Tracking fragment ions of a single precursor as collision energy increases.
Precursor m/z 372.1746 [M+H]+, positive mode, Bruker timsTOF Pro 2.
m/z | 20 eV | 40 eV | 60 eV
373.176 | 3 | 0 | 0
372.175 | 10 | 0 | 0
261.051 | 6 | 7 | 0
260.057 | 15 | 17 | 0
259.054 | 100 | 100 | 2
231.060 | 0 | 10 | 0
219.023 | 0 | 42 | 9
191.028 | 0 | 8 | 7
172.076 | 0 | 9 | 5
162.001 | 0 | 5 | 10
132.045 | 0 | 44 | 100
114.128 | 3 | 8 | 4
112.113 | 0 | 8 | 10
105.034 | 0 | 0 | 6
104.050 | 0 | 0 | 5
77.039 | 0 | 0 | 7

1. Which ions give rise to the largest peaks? 259.054 C13H11N2O2S+; 231.060 C12H11N2OS+; 162.001 C8H4NOS+
2. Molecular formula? C20H25N3O2S
3. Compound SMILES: C=CCn1c(SCC(=O)N2CCCCC2CC)nc2ccccc2c1=O
